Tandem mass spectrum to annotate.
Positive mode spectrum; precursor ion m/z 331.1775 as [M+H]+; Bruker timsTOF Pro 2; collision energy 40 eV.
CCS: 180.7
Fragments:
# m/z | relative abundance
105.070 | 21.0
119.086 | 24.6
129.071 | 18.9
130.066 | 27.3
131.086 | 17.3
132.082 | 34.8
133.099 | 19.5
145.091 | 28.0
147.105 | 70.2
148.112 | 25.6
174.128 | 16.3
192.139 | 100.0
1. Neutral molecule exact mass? 330.1692
2. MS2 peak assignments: 192.139 C12H18NO+, 147.105 C10H13N+, 145.091 C10H11N+, 132.082 C9H10N+, 130.066 C9H8N+
3. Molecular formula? C17H22N4O3
4. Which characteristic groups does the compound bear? urea, benzene ring, morpholine
5. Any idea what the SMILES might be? CCc1ccc(C2CN(C(=O)NCc3nonc3C)CCO2)cc1
